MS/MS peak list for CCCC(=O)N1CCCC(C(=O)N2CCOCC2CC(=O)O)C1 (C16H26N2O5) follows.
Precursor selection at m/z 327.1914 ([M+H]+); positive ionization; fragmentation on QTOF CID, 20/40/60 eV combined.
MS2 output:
84.081 [0.82] <C5H10N+>
112.076 [1.00] <C6H10NO+>
154.123 [0.22] <C9H16NO+>
182.118 [0.68] <C10H16NO2+>
225.161 [0.29] <C12H21N2O2+>
257.145 [0.19]
309.181 [0.17] <C16H25N2O4+>
327.191 [0.86] <C16H27N2O5+>
CCS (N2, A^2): 174.6
